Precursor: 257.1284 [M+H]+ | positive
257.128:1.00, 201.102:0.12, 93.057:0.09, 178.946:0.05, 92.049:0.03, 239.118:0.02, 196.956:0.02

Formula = C15H16N2O2
Precursor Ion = C15H17N2O2+
Groups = amide, benzene ring, pyridine
Smiles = CCC(=O)Nc1cccc(OCc2cccnc2)c1
Instrument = Orbitrap ID-X
Collision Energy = NCE 15%
